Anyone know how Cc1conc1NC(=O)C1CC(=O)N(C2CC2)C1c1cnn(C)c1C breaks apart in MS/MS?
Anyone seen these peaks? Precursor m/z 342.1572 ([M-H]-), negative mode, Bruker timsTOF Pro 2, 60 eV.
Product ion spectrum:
strong (>30%): 82.0301 95.0250 96.0331 97.0411 122.0110
medium (5-30%): 82.0175 105.0465 110.0628 117.0445 131.0617 138.0561 145.0400 145.0631 146.0480 158.0731 160.0519 173.0589 188.0846 229.0841 286.1308
